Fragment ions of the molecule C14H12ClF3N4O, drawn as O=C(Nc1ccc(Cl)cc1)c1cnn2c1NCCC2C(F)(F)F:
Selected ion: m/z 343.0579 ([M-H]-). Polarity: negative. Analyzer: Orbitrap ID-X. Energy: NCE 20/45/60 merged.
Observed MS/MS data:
BIG PEAKS (above 30% of base peak): [343.057, 94.041]
MID-SIZE PEAKS (5-30%): [247.039, 126.011, 120.056, 170.053, 65.014, 196.032]
